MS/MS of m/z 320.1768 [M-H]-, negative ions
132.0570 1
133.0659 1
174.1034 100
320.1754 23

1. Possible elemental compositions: C20H23N3O (-0.1 ppm), C12H24F5N3O (+0.4 ppm), C12H25ClFN7 (-1.0 ppm), C12H27N5O3S (+1.9 ppm); 8 CHNOPSFCl formulas within 5 ppm
2. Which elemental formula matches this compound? C20H23N3O
3. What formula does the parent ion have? C20H22N3O-
4. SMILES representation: C=CCc1cccc(CNc2nc3ccccc3n2CCC)c1O
5. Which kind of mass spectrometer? Orbitrap ID-X
6. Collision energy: NCE 15%
